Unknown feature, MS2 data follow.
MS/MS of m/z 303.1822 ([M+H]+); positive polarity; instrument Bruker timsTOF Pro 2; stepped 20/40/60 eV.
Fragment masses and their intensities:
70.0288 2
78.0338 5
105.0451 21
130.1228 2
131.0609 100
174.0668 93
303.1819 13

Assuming [M+H]+, what neutral mass results? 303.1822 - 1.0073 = 302.1749 Da.
Exam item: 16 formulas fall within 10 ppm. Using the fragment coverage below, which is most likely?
C16H22N4O2 +2.1 ppm, 100%
C14H27N2O3P -3.3 ppm, 46%
C15H27ClN2O2 -3.9 ppm, 44%
C11H23ClN8 +5.0 ppm, 46%
Result: C16H22N4O2 explains the most MS/MS signal at +2.1 ppm, RDBE 8.
Observed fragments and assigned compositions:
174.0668 C9H8N3O+, loss of C7H15NO
131.0609 C8H7N2+, loss of C8H16N2O2
105.0451 C6H5N2+, loss of C10H18N2O2
78.0338 C5H4N+, loss of C11H19N3O2
Substructures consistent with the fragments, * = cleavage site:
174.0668 *C(=O)NCc1cn2ccccc2n1
131.0609 *Cc1cn2ccccc2n1
Answer: 2-ethyl-N-({imidazo[1,2-a]pyridin-2-yl}methyl)-2-methylmorpholine-4-carboxamide; C16H22N4O2; CCC1(C)CN(C(=O)NCc2cn3ccccc3n2)CCO1
